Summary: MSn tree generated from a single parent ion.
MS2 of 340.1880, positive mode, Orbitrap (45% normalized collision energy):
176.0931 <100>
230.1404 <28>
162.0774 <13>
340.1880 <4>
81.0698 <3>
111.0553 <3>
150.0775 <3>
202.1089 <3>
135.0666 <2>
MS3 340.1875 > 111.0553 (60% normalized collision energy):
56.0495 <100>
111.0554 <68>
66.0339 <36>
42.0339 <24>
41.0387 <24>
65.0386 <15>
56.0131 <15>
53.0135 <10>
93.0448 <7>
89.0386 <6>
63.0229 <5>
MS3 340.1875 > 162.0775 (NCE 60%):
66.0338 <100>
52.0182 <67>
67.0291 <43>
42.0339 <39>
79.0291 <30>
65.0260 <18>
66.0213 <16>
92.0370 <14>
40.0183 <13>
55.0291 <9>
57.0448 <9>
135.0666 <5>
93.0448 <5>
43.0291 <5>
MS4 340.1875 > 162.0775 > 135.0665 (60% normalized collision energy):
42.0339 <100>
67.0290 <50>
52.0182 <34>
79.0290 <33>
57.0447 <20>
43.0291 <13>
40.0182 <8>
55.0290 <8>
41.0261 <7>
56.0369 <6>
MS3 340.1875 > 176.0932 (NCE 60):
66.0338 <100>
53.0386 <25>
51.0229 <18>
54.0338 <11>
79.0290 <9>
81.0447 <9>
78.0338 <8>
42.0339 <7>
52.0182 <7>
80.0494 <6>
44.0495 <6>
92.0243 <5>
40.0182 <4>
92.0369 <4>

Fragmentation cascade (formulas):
C17H22N7O+ -(C12H15N5)-> C5H7N2O+
C17H22N7O+ -(C10H14N2O)-> C7H8N5+ -(CHN)-> C6H7N4+
C17H22N7O+ -(C9H12N2O)-> C8H10N5+
Adduct	[M+H]+
Formula	C17H21N7O
Smiles	Cc1cnc(OCC2CCCN(c3ccc4nnc(C)n4n3)C2)nc1
